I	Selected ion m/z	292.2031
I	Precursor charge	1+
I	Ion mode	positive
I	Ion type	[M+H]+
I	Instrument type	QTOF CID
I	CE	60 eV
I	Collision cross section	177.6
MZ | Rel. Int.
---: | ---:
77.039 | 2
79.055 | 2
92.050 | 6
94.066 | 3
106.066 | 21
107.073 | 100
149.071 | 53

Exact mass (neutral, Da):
291.1947
Formula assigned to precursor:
C16H26N3O2+
MS2 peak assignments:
149.071 C8H9N2O+, 107.073 C7H9N+, 106.066 C7H8N+, 92.050 C6H6N+
Deduce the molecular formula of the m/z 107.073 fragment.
C7H9N+
Going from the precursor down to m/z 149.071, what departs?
C8H17NO
MolecularFormula:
C16H25N3O2
double_bond_equivalents:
6
Functional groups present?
urea, pyridine, morpholine
Structure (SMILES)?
Cc1ccc(CNC(=O)N2CCOCC2CC(C)C)cn1
Name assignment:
3-(2-methylpropyl)-N-[(6-methylpyridin-3-yl)methyl]morpholine-4-carboxamide
